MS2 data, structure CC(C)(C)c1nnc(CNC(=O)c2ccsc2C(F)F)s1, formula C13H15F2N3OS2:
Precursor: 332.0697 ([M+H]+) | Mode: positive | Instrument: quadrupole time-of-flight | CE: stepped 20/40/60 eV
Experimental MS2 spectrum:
STRONG (above 30% of base peak) at m/z 292.0581 [C13H14N3OS2+] 160.9873 [C6H3F2OS+] 132.9923 [C5H3F2S+] 332.0708 [C13H16F2N3OS2+].
MEDIUM (5-30%) at m/z 155.0641 [C7H11N2S+] 312.0644 [C13H15FN3OS2+] 127.0581 93.0706 77.0393 91.0550.
